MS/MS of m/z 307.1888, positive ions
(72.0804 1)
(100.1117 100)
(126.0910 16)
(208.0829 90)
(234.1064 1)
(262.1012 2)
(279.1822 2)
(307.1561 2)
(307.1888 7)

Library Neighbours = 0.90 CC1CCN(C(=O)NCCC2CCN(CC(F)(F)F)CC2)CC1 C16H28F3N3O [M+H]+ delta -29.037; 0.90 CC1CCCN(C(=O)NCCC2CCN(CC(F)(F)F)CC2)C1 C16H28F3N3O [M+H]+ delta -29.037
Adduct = [M+H]+
Formula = C14H22N6O2
Smiles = O=C(Nc1n[nH]nc1C(=O)N1CCCC1)N1CCCCCC1
Instrument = Orbitrap ID-X
Collision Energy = NCE 20%
